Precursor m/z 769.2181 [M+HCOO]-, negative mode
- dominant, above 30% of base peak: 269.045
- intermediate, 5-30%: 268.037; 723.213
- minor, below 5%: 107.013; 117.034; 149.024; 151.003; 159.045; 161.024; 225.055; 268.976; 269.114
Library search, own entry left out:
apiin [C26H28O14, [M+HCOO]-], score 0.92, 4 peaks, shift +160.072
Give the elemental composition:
C33H40O18
NP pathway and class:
Shikimates and Phenylpropanoids > Flavonoids
Identify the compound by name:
Ligustroflavone
Give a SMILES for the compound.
O(C1OC(C)C(O)C(O)C1O)C1C(Oc2cc(O)c3c(=O)cc(-c4ccc(O)cc4)oc3c2)OC(COC2OC(C)C(O)C(O)C2O)C(O)C1O
Which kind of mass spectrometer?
Orbitrap ID-X
Collision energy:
stepped or merged NCE 15/20/60
